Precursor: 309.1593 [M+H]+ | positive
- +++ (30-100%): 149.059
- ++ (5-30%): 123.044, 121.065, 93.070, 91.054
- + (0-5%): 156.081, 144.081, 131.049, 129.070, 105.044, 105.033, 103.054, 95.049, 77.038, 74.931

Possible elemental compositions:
C11H21F5N2O2 (-1.0 ppm), C14H21ClN6 (+1.3 ppm), C19H20N2O2 (-1.5 ppm), C10H22FN6O2P (-1.8 ppm); 13 CHNOPSFCl formulas within 5 ppm
State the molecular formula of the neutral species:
C19H20N2O2
What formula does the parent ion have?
C19H21N2O2+
Key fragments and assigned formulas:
149.059 C9H9O2+; 123.044 C7H7O2+; 121.065 C8H9O+; 93.070 C7H9+; 91.054 C7H7+
Compute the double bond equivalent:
11
What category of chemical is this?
Organoheterocyclic compounds > Indoles and derivatives > Tryptamines and derivatives
Predicted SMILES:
c1ccc2c(CCNCc3ccc4c(c3)OCCO4)c[nH]c2c1
Compound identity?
N-(2,3-dihydro-1,4-benzodioxin-6-ylmethyl)-2-(1H-indol-3-yl)ethanamine
MS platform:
Orbitrap ID-X
Energy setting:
NCE 60
